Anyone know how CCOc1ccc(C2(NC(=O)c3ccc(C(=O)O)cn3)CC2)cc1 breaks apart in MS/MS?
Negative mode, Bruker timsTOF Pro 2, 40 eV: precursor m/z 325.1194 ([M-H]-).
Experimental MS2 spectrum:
|| mass || Rel. Int. || Annotation ||
|| 223.052 || 100 || C13H7N2O2- ||
|| 121.041 || 67 || C6H5N2O- ||
|| 131.051 || 47 || C9H7O- ||
|| 251.082 || 41 || C15H11N2O2- ||
|| 118.030 || 24 || C7H4NO- ||
|| 237.067 || 24 || C14H9N2O2- ||
|| 252.090 || 22 || C15H12N2O2- ||
|| 130.042 || 14 || C9H6O- ||
|| 281.130 || 12 || C17H17N2O2- ||
|| 173.048 || 10 || C10H7NO2- ||
|| 234.080 || 9 ||  ||
|| 208.078 || 8 ||  ||
|| 209.085 || 8 ||  ||
|| 174.057 || 6 || C10H8NO2- ||
|| 146.060 || 5 || C9H8NO- ||
|| 209.071 || 4 || C13H9N2O- ||
|| 175.063 || 4 || C10H9NO2- ||
|| 76.021 || 3 || C5H2N- ||
|| 196.074 || 3 ||  ||
|| 145.054 || 3 || C9H7NO- ||
